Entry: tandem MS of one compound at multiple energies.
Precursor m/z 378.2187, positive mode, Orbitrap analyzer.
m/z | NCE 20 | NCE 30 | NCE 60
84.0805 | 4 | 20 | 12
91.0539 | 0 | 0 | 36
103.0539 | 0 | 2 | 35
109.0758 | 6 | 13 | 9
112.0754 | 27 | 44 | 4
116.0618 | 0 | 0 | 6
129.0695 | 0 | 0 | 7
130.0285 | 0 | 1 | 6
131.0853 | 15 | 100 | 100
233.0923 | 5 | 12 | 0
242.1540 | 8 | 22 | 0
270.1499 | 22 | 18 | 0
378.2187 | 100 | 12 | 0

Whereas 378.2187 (C23H28N3O2+) is the most intense fragment under gentle conditions, 131.0853 (C10H11+) prevails under harsh ones.
Adduct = [M+H]+
Formula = C23H27N3O2
Smiles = Cc1ccc(NC(=O)C2CCCN(C(=O)C3(c4ccccc4)CCC3)C2)nc1
